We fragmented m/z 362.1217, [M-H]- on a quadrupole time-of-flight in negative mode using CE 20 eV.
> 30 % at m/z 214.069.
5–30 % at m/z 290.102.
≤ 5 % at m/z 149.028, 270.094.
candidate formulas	C19H19F2NO4 (+2.1 ppm), C9H18ClF4N9 (-5.5 ppm), C10H25N3O9S (-6.0 ppm), C13H28F2NO2PS2 (+6.2 ppm), C12H16F3N7O3 (+6.3 ppm); 89 CHNOPSFCl formulas within 10 ppm
formula	C19H19F2NO4
smiles	COc1ccc(CC(=O)N(CCC(=O)O)Cc2cccc(F)c2F)cc1
